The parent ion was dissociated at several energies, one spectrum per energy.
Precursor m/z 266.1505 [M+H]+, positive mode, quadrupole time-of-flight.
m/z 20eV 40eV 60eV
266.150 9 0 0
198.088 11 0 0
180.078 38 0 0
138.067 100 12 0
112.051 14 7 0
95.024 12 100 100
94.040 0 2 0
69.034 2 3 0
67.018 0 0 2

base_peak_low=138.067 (C6H8N3O+); base_peak_high=95.024 (C4H3N2O+)
Fragments	198.088 C8H12N3O3+; 180.078 C8H10N3O2+; 138.067 C6H8N3O+; 112.051 C4H6N3O+; 95.024 C4H3N2O+
Formula	C13H19N3O3
Name	3-{[1-(cyclobutylmethyl)-1H-pyrazol-5-yl]formamido}butanoic acid
Smiles	CC(CC(=O)O)NC(=O)c1ccnn1CC1CCC1
